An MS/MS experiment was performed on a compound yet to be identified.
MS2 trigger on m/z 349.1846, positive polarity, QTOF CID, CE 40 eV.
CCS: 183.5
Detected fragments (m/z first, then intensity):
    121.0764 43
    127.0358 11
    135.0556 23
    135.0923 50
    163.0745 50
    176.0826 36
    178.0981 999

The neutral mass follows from [M+H]+ as 349.1846 - 1.0073 = 348.1773 Da.
Elemental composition C18H22F2N4O (+3.3 ppm, RDBE 9), picked from 41 formulas within 10 ppm.
So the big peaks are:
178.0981 C9H12N3O+, loss of C9H11F2N
176.0826 C9H10N3O+, loss of C9H13F2N
163.0745 C8H9N3O+, loss of C10H14F2N
121.0764 C7H9N2+, loss of C11H14F2N2O
What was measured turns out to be CCN(Cc1c(F)cccc1F)C(=O)NCc1ccc(N(C)C)nc1, i.e. C18H22F2N4O.
